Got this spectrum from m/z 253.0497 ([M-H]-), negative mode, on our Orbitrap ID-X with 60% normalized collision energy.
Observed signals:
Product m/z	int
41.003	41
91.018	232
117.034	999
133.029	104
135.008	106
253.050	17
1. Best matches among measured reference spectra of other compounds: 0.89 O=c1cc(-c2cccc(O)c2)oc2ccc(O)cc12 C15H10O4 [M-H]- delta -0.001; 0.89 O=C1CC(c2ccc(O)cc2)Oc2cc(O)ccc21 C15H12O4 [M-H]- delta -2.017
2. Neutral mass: 254.0579
3. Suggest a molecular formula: C15H10O4
4. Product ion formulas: 133.029 C8H5O2-, 117.034 C8H5O-, 91.018 C6H3O-
5. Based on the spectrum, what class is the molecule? Flavones
6. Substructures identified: phenol; benzene ring
7. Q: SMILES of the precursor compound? O=c1cc(-c2ccc(O)cc2)oc2cccc(O)c12
8. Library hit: 4',5-Dihydroxyflavone
